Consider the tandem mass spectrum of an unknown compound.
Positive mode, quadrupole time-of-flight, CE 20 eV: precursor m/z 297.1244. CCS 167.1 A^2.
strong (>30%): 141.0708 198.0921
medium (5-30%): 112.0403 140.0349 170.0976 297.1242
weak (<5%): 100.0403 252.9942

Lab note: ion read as [M+H]+, so M = 297.1244 - 1.0073 = 296.1171 Da.
A 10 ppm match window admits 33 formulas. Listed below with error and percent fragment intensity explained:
C10H22ClN4O2P +0.8 ppm, 99%
C9H18ClFN6O2 +2.5 ppm, 99%
C17H16N2O3 +3.5 ppm, 99%
C11H17N6O2P +7.0 ppm, 99%
C10H13FN8O2 +8.7 ppm, 99%
Candidate C17H16N2O3 preferred (+3.5 ppm, RDBE 11); candidates such as C11H17N6O2P achieve the same coverage only with more heteroatom kinds.
Peak-by-peak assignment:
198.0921 C13H12NO+, loss of C4H5NO2
170.0976 C12H12N+, loss of C5H5NO3
141.0708 C11H9+, loss of C6H8N2O3
140.0349 C6H6NO3+, loss of C11H11N
112.0403 C5H6NO2+, loss of C12H11NO
Structure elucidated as c1(N(C)C(=O)COc2cc(C)on2)cccc2ccccc12; its formula is C17H16N2O3.
